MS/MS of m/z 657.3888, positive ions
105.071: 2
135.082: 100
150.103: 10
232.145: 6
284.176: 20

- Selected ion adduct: [2M+H]+
- Anyone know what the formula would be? C18H24N4O2
- Which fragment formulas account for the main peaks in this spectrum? 284.176 C17H22N3O+; 150.103 C8H12N3+; 135.082 C9H11O+
- What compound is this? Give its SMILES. COc1cc(CNC2CCCN(c3ccn(C)n3)C2=O)ccc1C
- Which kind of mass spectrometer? Bruker timsTOF Pro 2
- Energy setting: 60 eV
- Collision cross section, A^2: 255.5
